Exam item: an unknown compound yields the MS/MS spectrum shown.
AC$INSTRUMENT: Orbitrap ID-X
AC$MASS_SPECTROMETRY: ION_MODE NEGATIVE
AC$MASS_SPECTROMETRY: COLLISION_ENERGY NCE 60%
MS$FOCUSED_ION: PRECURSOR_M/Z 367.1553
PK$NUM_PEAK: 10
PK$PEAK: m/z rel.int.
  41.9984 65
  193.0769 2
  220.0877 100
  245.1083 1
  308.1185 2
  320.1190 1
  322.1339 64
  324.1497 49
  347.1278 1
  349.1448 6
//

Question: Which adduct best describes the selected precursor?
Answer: [M-H]-
Question: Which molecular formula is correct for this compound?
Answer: C23H20N4O
Question: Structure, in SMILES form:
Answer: Cc1ccc(Nc2c(C(N)=O)cnc3cc(-c4ccncc4)ccc23)cc1C
Question: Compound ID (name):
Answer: cFMS Receptor Inhibitor II
